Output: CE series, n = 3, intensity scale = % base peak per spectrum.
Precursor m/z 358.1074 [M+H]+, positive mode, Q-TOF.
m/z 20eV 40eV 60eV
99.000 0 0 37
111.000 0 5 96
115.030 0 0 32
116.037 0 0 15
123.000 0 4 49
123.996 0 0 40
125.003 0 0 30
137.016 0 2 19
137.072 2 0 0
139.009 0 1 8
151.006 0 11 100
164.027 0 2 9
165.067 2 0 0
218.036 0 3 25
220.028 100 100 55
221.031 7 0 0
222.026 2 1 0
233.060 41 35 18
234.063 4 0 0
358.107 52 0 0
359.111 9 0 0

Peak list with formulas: 220.028 C10H7ClN3O+; 116.037 C7H4N2+; 115.030 C7H3N2+; 111.000 C6H4Cl+
Suggest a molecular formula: C17H16ClN5O2
SMILES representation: COc1cccnc1N(C)C(=O)c1nn(-c2cccc(Cl)c2)nc1C
